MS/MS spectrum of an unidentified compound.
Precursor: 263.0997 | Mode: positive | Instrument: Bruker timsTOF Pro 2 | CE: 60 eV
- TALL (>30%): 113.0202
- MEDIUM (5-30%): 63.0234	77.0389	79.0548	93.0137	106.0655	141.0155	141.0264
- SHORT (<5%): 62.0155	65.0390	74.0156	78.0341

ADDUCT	[M+H]+
NEUTRAL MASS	262.0918
PRECURSOR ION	C14H13F2N2O+
FRAGMENTS	141.0155 C7H3F2O+, 113.0202 C6H3F2+, 106.0655 C7H8N+, 93.0137 C6H2F+, 78.0341 C5H4N+, 77.0389 C6H5+, 63.0234 C5H3+
DIAGNOSTIC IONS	77.0389 = phenyl
FORMULA	C14H12F2N2O
RDBE	9
GROUPS	amide; benzene ring; pyridine; aryl fluoride
SMILES	c1(C(=O)NCc2ncccc2C)cccc(F)c1F
NAME	2,3-difluoro-N-[(3-methylpyridin-2-yl)methyl]benzamide
